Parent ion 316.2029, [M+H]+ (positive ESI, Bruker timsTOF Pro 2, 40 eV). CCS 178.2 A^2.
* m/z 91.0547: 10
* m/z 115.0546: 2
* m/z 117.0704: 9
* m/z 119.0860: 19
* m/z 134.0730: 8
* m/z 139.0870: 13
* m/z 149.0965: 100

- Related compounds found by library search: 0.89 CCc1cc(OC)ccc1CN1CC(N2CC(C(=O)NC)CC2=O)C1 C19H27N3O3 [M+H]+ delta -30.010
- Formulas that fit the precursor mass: C15H26FN3O3 (-0.6 ppm), C16H30NO3P (-2.2 ppm), C17H30ClNO2 (-2.8 ppm), C18H25N3O2 (+3.0 ppm), C13H23F2N7 (-8.5 ppm); 19 CHNOPSFCl formulas within 10 ppm
- Assigned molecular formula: C18H25N3O2
- Which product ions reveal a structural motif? 91.0547 = benzyl/tropylium
- From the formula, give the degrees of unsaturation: 8
- Output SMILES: COc1ccc(C(C)NCC2CCOC2c2ncc[nH]2)cc1C
- Which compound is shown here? {[(2R,3S)-2-(1H-imidazol-2-yl)oxolan-3-yl]methyl}[1-(4-methoxy-3-methylphenyl)ethyl]amine
